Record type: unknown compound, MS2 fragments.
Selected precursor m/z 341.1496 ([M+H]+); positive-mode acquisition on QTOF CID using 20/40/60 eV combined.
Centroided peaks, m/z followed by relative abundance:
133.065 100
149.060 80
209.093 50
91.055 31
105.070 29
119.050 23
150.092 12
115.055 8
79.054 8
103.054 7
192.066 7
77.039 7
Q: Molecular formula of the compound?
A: C19H20N2O4
Q: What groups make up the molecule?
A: alcohol, urea, benzene ring
Q: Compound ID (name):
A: 1-[2-(1,3-dioxaindan-5-yl)ethyl]-3-[(1S,2R)-2-hydroxy-2,3-dihydro-1H-inden-1-yl]urea
Q: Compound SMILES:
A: N(CCc1ccc2c(c1)OCO2)C(=O)NC1c2ccccc2CC1O
